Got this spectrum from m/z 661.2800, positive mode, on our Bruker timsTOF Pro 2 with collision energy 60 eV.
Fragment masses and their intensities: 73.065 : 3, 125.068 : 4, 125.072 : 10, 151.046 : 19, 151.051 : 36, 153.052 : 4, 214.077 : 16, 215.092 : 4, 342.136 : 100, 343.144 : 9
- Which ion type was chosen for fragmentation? [2M+Na]+
- MolecularFormula: C15H18FN5O2
- Identify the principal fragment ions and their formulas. 125.068 C4H10N2NaO+
- Substructure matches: amide; urea; benzene ring; pyrazole; aryl fluoride
- Best-matching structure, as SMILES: CC(=O)NCCNC(=O)Nc1ccnn1Cc1ccccc1F
- Record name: N-{2-[({1-[(2-fluorophenyl)methyl]-1H-pyrazol-5-yl}carbamoyl)amino]ethyl}acetamide
